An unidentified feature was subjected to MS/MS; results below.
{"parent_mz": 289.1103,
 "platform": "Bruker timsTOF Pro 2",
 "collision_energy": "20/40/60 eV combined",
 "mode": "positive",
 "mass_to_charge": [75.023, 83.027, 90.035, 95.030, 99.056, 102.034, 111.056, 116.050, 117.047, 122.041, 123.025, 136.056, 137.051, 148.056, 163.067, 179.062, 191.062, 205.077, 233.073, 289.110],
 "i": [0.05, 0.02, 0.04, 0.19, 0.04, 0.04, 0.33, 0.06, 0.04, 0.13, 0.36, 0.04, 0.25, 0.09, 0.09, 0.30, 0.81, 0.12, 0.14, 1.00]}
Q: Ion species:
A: [M+H]+
Q: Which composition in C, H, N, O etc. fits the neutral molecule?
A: C14H13FN4O2
Q: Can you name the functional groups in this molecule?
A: benzene ring, aryl fluoride
Q: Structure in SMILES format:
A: Cc1noc(CCCc2nnc(-c3ccccc3F)o2)n1
